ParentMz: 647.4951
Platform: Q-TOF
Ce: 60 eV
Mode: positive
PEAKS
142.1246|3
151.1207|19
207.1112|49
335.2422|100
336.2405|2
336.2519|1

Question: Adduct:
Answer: [2M+Na]+
Question: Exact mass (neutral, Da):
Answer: 312.2525
Question: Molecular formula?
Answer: C16H32N4O2
Question: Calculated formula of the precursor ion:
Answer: C32H64N8NaO4+
Question: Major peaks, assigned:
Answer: 335.2422 C16H32N4NaO2+, 207.1112 C9H16N2NaO2+, 151.1207 C7H16N2Na+
Question: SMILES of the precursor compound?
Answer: CN(C)CC1CCN(C(=O)NCC(C)(C)N2CCOCC2)C1
